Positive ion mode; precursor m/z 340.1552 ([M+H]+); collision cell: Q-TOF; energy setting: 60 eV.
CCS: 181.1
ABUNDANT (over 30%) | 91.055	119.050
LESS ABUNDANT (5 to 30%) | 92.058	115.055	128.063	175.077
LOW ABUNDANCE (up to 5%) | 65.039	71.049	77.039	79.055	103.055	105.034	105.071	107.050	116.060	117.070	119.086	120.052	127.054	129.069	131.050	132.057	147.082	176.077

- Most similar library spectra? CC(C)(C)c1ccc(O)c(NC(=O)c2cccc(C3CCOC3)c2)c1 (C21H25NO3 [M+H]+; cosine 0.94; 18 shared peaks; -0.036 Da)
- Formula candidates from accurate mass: C15H24F3NO2S (-0.2 ppm), C20H21NO4 (+2.6 ppm), C18H18FN5O (-4.8 ppm), C12H23ClF5N3 (-6.3 ppm); 47 CHNOPSFCl formulas within 10 ppm
- Elemental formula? C20H21NO4
- Enter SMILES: O=C(O)CN(Cc1ccccc1)C(=O)c1cccc(C2CCOC2)c1
